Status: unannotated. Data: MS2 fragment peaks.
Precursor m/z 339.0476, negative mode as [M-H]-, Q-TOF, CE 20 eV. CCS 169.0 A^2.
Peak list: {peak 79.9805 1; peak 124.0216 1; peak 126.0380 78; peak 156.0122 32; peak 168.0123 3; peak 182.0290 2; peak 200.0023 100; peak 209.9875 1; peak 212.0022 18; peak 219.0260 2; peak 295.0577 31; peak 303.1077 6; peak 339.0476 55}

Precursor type [M-H]-; M(neutral) = 339.0476 + 1.0073 = 340.0549 Da.
My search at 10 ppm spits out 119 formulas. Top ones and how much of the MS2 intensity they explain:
C14H16N2O4S2 -0.8 ppm, 98%
C12H10F2N6O2S -1.5 ppm, 98%
C9H17ClN6O2S2 +1.7 ppm, 98%
C11H14F2N2O6S +2.4 ppm, 98%
Coverage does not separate C14H16N2O4S2 from C12H10F2N6O2S; the formula is C14H16N2O4S2 (-0.8 ppm, RDBE 8).
Product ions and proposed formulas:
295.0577 C13H15N2O2S2-, loss of carbon dioxide (CO2)
212.0022 C8H6NO4S-, loss of C6H9NS
200.0023 C7H6NO4S-, loss of C7H9NS
156.0122 C6H6NO2S-, loss of C8H9NO2S
126.0380 C6H8NS-, loss of C8H7NO4S
Annotated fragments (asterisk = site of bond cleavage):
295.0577 *c1cccc(S(=O)(=O)NCCc2ncc(CC)s2)c1
212.0022 *CNS(=O)(=O)c1cccc(C(=O)O)c1
200.0023 *NS(=O)(=O)c1cccc(C(=O)O)c1
156.0122 *NS(=O)(=O)c1cccc(*)c1
The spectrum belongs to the C14H16N2O4S2 compound c1ccc(C(=O)O)cc1S(=O)(=O)NCCc1ncc(CC)s1.
